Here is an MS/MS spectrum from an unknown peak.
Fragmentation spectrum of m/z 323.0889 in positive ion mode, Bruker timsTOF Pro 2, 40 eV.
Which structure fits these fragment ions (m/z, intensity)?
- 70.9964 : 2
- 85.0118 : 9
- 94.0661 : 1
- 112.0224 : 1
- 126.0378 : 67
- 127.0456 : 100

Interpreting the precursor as [M+H]+ gives M = 323.0889 - 1.0073, i.e. 322.0816 Da.
83 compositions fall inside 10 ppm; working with C15H18N2O2S2 (+2.0 ppm; RDBE 8).
Candidate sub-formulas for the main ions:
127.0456 C6H9NS+, loss of C9H10NO2S
126.0378 C6H8NS+, loss of C9H11NO2S
For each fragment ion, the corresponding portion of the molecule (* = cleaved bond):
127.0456 *Cc1sc(C)nc1C
126.0378 *Cc1sc(C)nc1C
With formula C15H18N2O2S2, the structure that explains the spectrum is c1cc(NC(=O)CSC)ccc1OCc1sc(C)nc1C.
